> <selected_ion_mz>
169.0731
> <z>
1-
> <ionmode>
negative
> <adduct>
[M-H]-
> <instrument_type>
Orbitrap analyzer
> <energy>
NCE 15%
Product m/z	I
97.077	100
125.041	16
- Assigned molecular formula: C6H10N4O2
- 2D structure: CC(C)(C)n1nnc(C(=O)O)n1
